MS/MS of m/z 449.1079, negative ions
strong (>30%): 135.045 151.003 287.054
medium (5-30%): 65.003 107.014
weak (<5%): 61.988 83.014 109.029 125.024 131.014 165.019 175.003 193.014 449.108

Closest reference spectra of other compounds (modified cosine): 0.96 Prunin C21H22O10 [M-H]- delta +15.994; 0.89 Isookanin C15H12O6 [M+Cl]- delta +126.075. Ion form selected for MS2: [M-H]-. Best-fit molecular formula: C21H22O11. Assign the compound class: Phenylpropanoids and polyketides > Flavonoids > Flavonoid glycosides. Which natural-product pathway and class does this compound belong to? Shikimates and Phenylpropanoids / Flavonoids / Flavanones. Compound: Eriodictyol-7-O-glucoside. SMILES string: O=C1CC(c2ccc(O)c(O)c2)Oc2cc(OC3OC(CO)C(O)C(O)C3O)cc(O)c21. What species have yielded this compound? Viscum coloratum, Viscum articulatum, among others. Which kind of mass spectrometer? Orbitrap ID-X. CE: NCE 20/30/60 merged.
